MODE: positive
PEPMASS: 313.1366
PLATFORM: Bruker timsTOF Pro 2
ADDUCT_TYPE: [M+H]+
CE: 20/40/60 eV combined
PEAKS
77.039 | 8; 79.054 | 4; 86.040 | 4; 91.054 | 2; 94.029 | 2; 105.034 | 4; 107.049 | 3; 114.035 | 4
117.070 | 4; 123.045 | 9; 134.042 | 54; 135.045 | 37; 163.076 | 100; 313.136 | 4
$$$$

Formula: C15H18F2N2O3
Groups: urea, benzene ring, pyrrolidine
Smiles: O=C(NCc1ccc2c(c1)OCCCO2)N1CCC(F)(F)C1
